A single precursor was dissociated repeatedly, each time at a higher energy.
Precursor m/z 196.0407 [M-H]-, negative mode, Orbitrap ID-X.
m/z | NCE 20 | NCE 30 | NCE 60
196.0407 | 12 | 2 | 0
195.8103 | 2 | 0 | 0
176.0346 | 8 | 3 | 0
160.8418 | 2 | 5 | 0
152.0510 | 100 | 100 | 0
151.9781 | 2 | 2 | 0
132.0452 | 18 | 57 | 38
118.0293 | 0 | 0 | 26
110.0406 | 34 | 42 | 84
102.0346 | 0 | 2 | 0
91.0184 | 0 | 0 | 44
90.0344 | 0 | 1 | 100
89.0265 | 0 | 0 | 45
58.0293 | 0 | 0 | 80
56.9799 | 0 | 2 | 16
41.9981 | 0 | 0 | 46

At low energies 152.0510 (C8H7FNO-) dominates the spectrum; 90.0344 (C6H4N-) does so at high energies.
Give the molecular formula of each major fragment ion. 152.0510 C8H7FNO-, 132.0452 C8H6NO-, 118.0293 C7H4NO-, 110.0406 C6H5FN-, 91.0184 C6H3O-, 90.0344 C6H4N-, 89.0265 C6H3N-, 58.0293 C2H4NO-. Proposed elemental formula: C9H8FNO3. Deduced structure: CC(=O)Nc1cc(C(=O)O)ccc1F. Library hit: 3-acetamido-4-fluorobenzoic acid.
